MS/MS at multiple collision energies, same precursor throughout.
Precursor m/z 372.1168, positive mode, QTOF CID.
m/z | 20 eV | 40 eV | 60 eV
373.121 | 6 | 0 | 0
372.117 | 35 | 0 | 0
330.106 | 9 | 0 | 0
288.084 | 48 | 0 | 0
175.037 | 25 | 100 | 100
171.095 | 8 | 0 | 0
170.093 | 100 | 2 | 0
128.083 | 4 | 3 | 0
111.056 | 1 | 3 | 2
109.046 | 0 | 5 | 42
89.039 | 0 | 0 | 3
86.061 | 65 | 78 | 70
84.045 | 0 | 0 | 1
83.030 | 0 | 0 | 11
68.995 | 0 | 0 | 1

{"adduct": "[M+H]+", "fragments": "288.084 C13H13F3NO3+; 175.037 C8H6F3O+; 86.061 C4H8NO+", "formula": "C16H16F3N3O4", "name": "1-[3-(5-methyl-1,2,4-oxadiazol-3-yl)morpholin-4-yl]-2-[3-(trifluoromethoxy)phenyl]ethan-1-one", "smiles": "Cc1nc(C2COCCN2C(=O)Cc2cccc(OC(F)(F)F)c2)no1"}
